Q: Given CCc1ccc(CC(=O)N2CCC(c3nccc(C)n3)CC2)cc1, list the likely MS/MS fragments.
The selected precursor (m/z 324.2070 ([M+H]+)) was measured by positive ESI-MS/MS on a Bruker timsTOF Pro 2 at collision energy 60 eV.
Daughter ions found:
tall [above 30% of base peak] | 91.055 [C7H7+], 119.086 [C9H11+], 132.069 [C8H8N2+], 133.076 [C8H9N2+], 145.076 [C9H9N2+], 146.084 [C9H10N2+], 161.108 [C10H13N2+]
medium [5-30%] | 103.055 [C8H7+], 104.062 [C8H8+], 117.070 [C9H9+], 135.092 [C8H11N2+], 176.119 [C10H14N3+]
CCS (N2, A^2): 185.6
